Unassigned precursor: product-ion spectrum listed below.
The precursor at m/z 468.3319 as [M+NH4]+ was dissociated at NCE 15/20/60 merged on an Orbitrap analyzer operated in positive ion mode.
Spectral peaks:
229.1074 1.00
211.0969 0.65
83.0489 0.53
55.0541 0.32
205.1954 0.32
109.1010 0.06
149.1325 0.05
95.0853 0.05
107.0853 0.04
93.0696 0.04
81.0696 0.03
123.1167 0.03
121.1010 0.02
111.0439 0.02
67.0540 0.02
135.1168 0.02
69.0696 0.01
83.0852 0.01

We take [M+NH4]+, so the intact neutral weighs 468.3319 - 18.0338 = 450.2981 Da.
Candidates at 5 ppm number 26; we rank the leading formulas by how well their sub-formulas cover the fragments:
C26H42O6 -0.1 ppm, 100%
C17H36F2N10O2 -2.2 ppm, 100%
C20H35FN10O +0.3 ppm, 99%
C19H42N6O4S -1.7 ppm, 84%
C27H46OS2 -2.1 ppm, 79%
Tie-break: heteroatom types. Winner C26H42O6 (-0.1 ppm, RDBE 6); runner-up C17H36F2N10O2 needs more element kinds.
Can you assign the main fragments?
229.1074 C11H17O5+, loss of C15H29NO
211.0969 C11H15O4+, loss of C15H31NO2
205.1954 C15H25+, loss of C11H21NO6
83.0489 C5H7O+, loss of C21H39NO5
55.0541 C4H7+, loss of C22H39NO6
All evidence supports C26H42O6 with the connectivity C1CC(C(C)(C)OC2OC(C)C(O)C(O)C2OC(=O)C(C)=CC)CC2C(=C)CCCC12C.
